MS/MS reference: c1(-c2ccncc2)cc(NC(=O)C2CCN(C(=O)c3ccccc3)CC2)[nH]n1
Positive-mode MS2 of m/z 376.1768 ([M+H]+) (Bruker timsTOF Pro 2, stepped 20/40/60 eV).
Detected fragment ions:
77.039 (10), 105.034 (50), 131.061 (5), 132.068 (3), 161.083 (11), 188.108 (8), 216.103 (8), 376.178 (100)
CCS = 199.2
